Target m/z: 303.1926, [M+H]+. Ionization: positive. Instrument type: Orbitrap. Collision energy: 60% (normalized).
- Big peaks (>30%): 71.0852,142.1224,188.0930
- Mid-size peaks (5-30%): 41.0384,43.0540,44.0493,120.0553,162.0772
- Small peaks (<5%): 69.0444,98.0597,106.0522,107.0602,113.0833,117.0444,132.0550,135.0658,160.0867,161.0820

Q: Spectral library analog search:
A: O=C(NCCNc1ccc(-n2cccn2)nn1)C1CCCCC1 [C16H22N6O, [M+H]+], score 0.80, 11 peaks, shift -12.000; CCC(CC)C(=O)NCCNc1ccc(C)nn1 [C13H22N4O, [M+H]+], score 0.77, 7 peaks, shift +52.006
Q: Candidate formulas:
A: C15H22N6O (-0.6 ppm), C15H30N2S2 (+0.9 ppm), C20H24F2 (+2.4 ppm), C10H22F4N6 (+3.7 ppm); 8 CHNOPSFCl formulas within 5 ppm
Q: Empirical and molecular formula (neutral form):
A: C15H22N6O
Q: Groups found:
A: amide, pyrazole
Q: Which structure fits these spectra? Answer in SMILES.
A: CCC(CC)C(=O)NCCNc1ccc(-n2cccn2)nn1
